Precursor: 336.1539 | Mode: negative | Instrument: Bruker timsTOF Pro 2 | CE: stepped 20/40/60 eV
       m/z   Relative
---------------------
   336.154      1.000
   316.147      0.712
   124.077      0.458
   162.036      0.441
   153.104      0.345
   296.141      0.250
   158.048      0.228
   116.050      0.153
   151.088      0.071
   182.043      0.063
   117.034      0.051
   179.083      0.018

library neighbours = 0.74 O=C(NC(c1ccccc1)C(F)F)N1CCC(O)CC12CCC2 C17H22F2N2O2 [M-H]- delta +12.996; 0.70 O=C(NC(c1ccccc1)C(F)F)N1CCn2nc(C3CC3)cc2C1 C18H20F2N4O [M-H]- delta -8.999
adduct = [M-H]-
formula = C17H21F2N3O2
precursor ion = C17H20F2N3O2-
smiles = CN1CC2C(CCCN2C(=O)NC(c2ccccc2)C(F)F)C1=O
name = rac-(4aR,7aS)-N-(2,2-difluoro-1-phenylethyl)-6-methyl-5-oxo-octahydro-1H-pyrrolo[3,4-b]pyridine-1-carboxamide
